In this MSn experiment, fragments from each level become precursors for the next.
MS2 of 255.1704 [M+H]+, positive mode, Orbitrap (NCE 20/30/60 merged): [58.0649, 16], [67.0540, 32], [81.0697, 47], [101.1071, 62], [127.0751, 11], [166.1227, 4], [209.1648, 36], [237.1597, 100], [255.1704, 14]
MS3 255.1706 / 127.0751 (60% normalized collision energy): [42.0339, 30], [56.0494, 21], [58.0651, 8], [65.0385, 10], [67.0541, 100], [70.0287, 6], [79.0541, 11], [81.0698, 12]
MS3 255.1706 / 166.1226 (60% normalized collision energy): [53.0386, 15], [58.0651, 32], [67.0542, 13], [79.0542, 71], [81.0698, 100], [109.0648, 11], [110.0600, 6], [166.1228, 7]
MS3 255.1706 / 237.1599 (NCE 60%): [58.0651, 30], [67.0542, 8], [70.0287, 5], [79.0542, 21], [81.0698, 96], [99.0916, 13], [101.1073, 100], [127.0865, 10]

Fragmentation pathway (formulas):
C13H23N2O3+, minus C6H12N2O gives C7H11O2+
C13H23N2O3+, minus C3H7NO2 gives C10H16NO+
C13H23N2O3+, minus H2O gives C13H21N2O2+
- Elemental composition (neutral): C13H22N2O3
- Identify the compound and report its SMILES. CN1CCN(C(=O)CC2(C(=O)O)CCCC2)CC1
